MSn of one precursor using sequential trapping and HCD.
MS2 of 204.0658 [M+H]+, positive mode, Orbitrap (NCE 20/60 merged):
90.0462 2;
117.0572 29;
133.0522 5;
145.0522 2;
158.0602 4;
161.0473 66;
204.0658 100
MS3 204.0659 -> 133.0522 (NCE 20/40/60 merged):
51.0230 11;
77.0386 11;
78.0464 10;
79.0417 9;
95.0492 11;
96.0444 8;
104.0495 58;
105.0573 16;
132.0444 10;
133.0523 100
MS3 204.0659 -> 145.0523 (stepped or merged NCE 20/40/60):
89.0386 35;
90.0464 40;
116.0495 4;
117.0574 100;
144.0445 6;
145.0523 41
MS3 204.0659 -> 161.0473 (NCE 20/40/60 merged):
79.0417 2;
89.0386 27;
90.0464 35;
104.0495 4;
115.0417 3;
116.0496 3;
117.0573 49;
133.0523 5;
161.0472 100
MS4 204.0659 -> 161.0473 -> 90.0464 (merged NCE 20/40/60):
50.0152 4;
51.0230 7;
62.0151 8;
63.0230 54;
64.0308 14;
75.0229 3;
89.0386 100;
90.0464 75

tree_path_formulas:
C11H10NO3+ -(C2H3O2)-> C9H7NO+
C11H10NO3+ -(C2H3O)-> C9H7NO2+
formula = C11H9NO3
smiles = COc1ccc2nccc(C(=O)O)c2c1
name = Quininic acid
reported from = Abutilon theophrasti
